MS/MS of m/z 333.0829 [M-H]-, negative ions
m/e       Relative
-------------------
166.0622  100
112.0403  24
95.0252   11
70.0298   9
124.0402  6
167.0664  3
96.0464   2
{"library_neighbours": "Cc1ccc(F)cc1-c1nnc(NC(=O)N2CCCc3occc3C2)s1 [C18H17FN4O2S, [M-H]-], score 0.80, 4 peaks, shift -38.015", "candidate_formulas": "C13H18O10 (+0.5 ppm), C15H15FN4O2S (+0.6 ppm), C11H20F2O7S (+1.2 ppm); 89 CHNOPSFCl formulas within 10 ppm", "formula": "C15H15FN4O2S", "fragments": "124.0402 C6H6NO2-, 112.0403 C5H6NO2-, 95.0252 C4H3N2O-, 70.0298 C3H4NO-", "smiles": "O=C1CCC(C(=O)Nc2nnc(Cc3ccc(F)cc3)s2)CN1", "instrument": "Bruker timsTOF Pro 2", "collision_energy": "60 eV", "ccs": "184.0"}
